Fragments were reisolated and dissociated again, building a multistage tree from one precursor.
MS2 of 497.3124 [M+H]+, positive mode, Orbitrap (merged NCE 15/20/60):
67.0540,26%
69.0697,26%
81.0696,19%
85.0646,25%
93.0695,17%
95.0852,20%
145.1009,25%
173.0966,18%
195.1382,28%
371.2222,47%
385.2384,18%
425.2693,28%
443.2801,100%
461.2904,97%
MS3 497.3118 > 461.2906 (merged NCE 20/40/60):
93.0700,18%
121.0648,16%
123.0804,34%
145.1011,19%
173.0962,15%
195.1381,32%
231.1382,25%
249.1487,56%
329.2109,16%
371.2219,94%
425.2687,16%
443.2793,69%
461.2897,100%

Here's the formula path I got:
C27H45O8+ -(H4O2)-> C27H41O6+
1. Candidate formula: C27H44O8
2. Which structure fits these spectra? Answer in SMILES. CC(O)(CO)CCC(O)C(C)(O)C1CCC2(O)C3=CC(=O)C4CC(O)C(O)CC4(C)C3CCC12C
